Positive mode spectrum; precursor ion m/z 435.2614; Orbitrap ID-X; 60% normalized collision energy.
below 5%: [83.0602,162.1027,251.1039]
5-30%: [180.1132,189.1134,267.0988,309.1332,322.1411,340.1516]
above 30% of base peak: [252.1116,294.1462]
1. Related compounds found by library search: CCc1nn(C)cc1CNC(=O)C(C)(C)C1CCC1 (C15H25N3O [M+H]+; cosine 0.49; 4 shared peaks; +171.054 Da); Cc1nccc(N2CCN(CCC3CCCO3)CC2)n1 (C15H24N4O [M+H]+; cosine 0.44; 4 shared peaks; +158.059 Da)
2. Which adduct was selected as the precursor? [M+H]+
3. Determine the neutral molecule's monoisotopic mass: 434.2543
4. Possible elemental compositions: C23H30N8O (-0.3 ppm), C21H39ClN2O5 (-1.4 ppm), C20H31FN8O2 (-2.9 ppm); 37 CHNOPSFCl formulas within 5 ppm
5. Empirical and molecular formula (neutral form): C23H30N8O
6. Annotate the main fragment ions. 322.1411 C16H16N7O+; 309.1332 C15H15N7O+; 294.1462 C15H16N7+; 189.1134 C10H13N4+
7. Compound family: Piperazines
8. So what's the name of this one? Ribociclib
9. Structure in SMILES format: CN(C)C(=O)c1cc2cnc(Nc3ccc(N4CCNCC4)cn3)nc2n1C1CCCC1
